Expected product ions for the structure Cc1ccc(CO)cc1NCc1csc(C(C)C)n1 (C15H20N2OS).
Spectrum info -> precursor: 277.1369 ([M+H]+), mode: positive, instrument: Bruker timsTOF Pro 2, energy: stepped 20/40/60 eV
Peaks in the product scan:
70.9958 = 21
120.0813 = 15 C8H10N+
129.0701 = 6
130.0668 = 8
140.0534 = 100 C7H10NS+
144.0813 = 5
145.0890 = 4
146.0969 = 7
156.0812 = 26
157.0889 = 60
190.0689 = 20
259.1268 = 76 C15H19N2S+
CCS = 162.8
